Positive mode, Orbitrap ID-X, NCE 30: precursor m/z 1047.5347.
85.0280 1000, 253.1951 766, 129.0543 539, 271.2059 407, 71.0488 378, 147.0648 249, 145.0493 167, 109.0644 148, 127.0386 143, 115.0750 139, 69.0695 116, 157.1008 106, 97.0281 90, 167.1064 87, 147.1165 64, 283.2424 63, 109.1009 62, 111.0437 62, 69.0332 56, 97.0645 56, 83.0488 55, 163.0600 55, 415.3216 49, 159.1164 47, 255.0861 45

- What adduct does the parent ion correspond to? [M+H-H2O]+
- So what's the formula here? C51H84O23
- MS2 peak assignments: 147.0648 C6H11O4+, 145.0493 C6H9O4+, 129.0543 C6H9O3+, 85.0280 C4H5O2+, 71.0488 C4H7O+
- Any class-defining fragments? 69.0695 = prenyl cation
- Present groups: alcohol, glycoside, steroid-type tetracycle
- Putative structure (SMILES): CC(CCC1(O)OC2CC3C4CC=C5CC(OC6OC(CO)C(O)C(OC7OC(CO)C(O)C(O)C7O)C6OC6OC(C)C(O)C(O)C6O)CCC5(C)C4CCC3(C)C2C1C)COC1OC(CO)C(O)C(O)C1O
- What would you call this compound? Protogracillin
- Reported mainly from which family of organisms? Dioscoreaceae
